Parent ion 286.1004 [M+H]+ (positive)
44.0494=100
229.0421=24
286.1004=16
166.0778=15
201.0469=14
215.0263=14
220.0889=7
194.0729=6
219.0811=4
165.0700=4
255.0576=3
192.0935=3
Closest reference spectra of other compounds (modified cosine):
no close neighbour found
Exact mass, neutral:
285.0920
Formulas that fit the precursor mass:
C14H17ClFNO2 (-0.2 ppm), C12H13F2N3O3 (+2.2 ppm), C17H16ClNO (+3.8 ppm), C8H12FN9S (+3.8 ppm); 14 CHNOPSFCl formulas within 5 ppm
MolecularFormula:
C17H16ClNO
MS2 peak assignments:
229.0421 C14H10ClO+; 215.0263 C13H8ClO+; 201.0469 C13H10Cl+; 166.0778 C13H10+; 44.0494 C2H6N+
Neutral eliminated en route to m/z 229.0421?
C3H7N
What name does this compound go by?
Asenapine
In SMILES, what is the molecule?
CN1CC2c3ccccc3Oc3ccc(Cl)cc3C2C1
Instrument:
Orbitrap ID-X
Which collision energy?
45% (normalized)
